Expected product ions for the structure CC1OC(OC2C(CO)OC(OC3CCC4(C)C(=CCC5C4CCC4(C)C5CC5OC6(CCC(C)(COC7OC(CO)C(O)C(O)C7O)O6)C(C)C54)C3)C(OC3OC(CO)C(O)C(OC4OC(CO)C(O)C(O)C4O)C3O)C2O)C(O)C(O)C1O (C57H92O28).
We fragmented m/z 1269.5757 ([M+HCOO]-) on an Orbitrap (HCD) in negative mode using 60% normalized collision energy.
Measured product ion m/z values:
{113.0241 59 C5H5O3-, 101.0241 40 C4H5O3-, 95.0137 24 C5H3O2-, 89.0241 39 C3H5O3-, 85.0292 67 C4H5O2-, 71.0135 100 C3H3O2-, 59.0135 21 C2H3O2-}
